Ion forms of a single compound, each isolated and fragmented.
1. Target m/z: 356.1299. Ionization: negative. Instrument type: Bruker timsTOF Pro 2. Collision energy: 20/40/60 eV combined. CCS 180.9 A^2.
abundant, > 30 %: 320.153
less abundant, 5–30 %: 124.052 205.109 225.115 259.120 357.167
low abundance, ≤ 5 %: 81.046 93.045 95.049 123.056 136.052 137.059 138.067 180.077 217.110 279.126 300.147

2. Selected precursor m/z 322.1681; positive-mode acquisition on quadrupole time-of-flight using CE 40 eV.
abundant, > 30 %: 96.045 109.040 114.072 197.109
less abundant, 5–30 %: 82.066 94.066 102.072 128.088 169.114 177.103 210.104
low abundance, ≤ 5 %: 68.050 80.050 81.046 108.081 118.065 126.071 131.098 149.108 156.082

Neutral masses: 321.1605 from 356.1299 as [M+Cl]-; 321.1608 from 322.1681 as [M+H]+.
Q: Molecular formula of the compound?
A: C15H20FN5O2
Q: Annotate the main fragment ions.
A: from the [M+Cl]- precursor, 320.153 C15H19FN5O2-; 259.120 C13H15N4O2-; 225.115 C10H14FN4O-; 205.109 C10H13N4O-; 124.052 C5H6N3O-
Q: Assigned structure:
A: Cc1cc(CN2CC(F)CC2CNC(=O)c2c[nH]c(C)n2)on1
